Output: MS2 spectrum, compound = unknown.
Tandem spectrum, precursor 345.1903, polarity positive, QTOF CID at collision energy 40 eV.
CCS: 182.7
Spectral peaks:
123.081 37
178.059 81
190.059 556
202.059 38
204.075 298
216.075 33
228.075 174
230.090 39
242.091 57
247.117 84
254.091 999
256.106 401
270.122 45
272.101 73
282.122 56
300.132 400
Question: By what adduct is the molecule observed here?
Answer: [M+H]+
Question: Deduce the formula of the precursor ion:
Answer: C16H24F3N4O+
Question: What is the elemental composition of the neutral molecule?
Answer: C16H23F3N4O
Question: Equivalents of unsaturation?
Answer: 6
Question: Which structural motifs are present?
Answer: tertiary amine, aniline nitrogen, pyrrolidine, pyrimidine, trifluoromethyl
Question: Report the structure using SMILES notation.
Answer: Cc1cc(C(F)(F)F)nc(N2CC(N(C)C)C3(CCOCC3)C2)n1
